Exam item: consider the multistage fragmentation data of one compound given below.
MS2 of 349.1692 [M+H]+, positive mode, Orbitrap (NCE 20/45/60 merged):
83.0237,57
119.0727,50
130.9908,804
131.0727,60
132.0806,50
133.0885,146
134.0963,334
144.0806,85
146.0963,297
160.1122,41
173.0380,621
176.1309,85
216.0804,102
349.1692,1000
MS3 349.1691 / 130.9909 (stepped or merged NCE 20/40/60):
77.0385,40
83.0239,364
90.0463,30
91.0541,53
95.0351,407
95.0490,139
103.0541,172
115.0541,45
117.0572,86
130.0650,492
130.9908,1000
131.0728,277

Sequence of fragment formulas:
C17H25N4O2S+, minus C14H22N2 gives C3H3N2O2S+
1. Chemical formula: C17H24N4O2S
2. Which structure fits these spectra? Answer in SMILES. CC(C)n1cc(S(=O)(=O)N2CCN(C)CC2c2ccccc2)cn1
